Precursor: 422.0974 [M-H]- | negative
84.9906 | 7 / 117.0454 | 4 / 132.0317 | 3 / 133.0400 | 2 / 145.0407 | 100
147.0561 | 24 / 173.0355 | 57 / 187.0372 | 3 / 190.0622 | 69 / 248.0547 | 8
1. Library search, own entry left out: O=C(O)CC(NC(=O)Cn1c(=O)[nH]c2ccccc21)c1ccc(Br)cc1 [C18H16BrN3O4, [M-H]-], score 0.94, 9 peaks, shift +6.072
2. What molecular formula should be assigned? C19H16F3N3O5
3. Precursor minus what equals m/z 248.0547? C9H6N2O2
4. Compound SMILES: O=C(O)CC(NC(=O)Cn1c(=O)[nH]c2ccccc21)c1ccc(OC(F)(F)F)cc1
5. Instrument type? Bruker timsTOF Pro 2
6. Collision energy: 40 eV
7. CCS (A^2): 190.7
